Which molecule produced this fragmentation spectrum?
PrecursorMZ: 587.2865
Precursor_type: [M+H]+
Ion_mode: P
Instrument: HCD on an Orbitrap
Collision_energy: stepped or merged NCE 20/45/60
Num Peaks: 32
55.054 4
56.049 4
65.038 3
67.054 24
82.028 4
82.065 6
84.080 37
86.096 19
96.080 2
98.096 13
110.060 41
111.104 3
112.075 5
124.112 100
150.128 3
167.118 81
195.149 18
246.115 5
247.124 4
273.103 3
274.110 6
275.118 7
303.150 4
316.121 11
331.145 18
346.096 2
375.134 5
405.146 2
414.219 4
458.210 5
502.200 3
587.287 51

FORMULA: C33H38N4O6
NAME: irinotecan
SMILES: C1CCCCN1C1CCN(C(=O)Oc2ccc3nc4c(c(CC)c3c2)Cn2c-4cc3c(c2=O)COC(=O)C3(O)CC)CC1
REPORTED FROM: Taiwanofungus camphoratus, Glycyrrhiza glabra
